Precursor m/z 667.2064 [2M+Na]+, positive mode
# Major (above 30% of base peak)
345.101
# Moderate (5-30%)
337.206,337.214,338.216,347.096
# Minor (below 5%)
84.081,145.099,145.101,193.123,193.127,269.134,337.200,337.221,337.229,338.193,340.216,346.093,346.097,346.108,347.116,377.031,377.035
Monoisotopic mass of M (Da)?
322.1100
Molecular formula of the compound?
C14H18N4O3S
Name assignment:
2-{[(1-tert-butyl-5-methyl-1H-pyrazol-3-yl)formamido]methyl}-1,3-thiazole-4-carboxylic acid
Q: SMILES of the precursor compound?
C(=O)(NCc1nc(C(=O)O)cs1)c1cc(C)n(C(C)(C)C)n1
Which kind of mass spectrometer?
Bruker timsTOF Pro 2
Collision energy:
stepped 20/40/60 eV
